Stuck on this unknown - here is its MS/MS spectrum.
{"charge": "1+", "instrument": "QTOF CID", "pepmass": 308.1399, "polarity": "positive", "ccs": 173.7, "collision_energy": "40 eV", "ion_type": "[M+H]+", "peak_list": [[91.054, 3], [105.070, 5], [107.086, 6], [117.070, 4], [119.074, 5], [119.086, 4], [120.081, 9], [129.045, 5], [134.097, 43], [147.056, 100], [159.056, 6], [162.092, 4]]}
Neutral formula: C18H17N3O2
Connectivity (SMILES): Cc1cccc(C)c1NC(=O)Cn1cnc2ccccc2c1=O
